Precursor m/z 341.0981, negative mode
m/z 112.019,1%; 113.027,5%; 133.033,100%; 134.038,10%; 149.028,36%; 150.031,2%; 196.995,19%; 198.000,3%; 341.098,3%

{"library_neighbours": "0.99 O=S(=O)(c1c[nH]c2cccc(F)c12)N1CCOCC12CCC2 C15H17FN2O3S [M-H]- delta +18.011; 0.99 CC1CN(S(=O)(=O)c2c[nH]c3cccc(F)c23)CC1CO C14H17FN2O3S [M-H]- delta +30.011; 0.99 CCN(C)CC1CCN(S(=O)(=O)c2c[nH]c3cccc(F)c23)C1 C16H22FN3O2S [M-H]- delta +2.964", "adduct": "[M-H]-", "formula": "C15H19FN2O4S", "smiles": "COCC1CC(OC)CN1S(=O)(=O)c1c[nH]c2cccc(F)c12", "instrument": "Bruker timsTOF Pro 2", "collision_energy": "40 eV", "ccs": "169.6"}
